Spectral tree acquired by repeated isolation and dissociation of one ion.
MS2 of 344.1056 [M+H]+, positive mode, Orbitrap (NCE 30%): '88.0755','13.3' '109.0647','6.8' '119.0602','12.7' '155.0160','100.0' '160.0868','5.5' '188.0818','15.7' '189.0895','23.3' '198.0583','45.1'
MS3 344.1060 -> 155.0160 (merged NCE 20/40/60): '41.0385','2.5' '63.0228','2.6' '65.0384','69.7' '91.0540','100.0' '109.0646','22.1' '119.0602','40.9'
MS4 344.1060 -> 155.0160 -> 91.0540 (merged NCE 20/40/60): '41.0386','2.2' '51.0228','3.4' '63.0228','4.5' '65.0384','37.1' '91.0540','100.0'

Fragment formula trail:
C17H18N3O3S+ -(C10H11N3O)-> C7H7O2S+ -(O2S)-> C7H7+
Formula: C17H17N3O3S. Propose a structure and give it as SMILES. Cc1ccc(S(=O)(=O)N(C)Cc2nc(-c3ccccc3)no2)cc1. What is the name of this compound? N,4-dimethyl-N-[(3-phenyl-1,2,4-oxadiazol-5-yl)methyl]benzenesulfonamide.
